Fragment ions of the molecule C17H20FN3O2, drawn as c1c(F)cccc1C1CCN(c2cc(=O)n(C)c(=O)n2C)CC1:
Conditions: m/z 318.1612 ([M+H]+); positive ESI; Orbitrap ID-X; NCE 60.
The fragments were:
strong (>30%): 56.0495 69.0447 82.0287 82.0651 109.0449 135.0606 168.0771 232.1138
medium (5-30%): 42.0339 84.0444 110.0601 123.0603 133.0450 163.0920 219.1297 318.1618
